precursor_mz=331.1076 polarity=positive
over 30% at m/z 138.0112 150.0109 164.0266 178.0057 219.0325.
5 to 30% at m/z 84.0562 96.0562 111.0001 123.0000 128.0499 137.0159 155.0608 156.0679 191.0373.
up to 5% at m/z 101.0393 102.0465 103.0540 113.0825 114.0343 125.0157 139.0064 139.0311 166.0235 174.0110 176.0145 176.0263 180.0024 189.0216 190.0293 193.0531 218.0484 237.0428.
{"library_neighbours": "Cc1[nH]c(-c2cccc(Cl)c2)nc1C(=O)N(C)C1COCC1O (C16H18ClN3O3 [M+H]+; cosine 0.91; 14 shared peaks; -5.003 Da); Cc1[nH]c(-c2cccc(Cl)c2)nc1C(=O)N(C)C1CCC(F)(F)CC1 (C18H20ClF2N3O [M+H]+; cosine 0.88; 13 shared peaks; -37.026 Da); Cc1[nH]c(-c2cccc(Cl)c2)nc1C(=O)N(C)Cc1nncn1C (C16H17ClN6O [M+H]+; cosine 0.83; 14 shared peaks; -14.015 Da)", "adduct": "[M+H]+", "neutral_mass": "330.0996", "candidate_formulas": "C12H16ClFN6O2 (-1.2 ppm), C12H18N4O5S (+1.6 ppm), C15H15ClN6O (+2.2 ppm), C8H20ClN6O4P (+9.4 ppm); 78 CHNOPSFCl formulas within 10 ppm", "formula": "C15H15ClN6O", "fragments": "219.0325 C11H8ClN2O+; 156.0679 C10H8N2+; 155.0608 C10H7N2+; 111.0001 C6H4Cl+; 96.0562 C4H6N3+", "rdbe": "11", "groups": "amide, benzene ring, imidazole, aryl chloride", "smiles": "[nH]1c(-c2cccc(Cl)c2)nc(C(=O)NCCc2nnc[nH]2)c1C", "name": "2-(3-chlorophenyl)-5-methyl-N-[2-(4H-1,2,4-triazol-3-yl)ethyl]-1H-imidazole-4-carboxamide", "instrument": "Bruker timsTOF Pro 2", "collision_energy": "60 eV", "ccs": "186.4"}
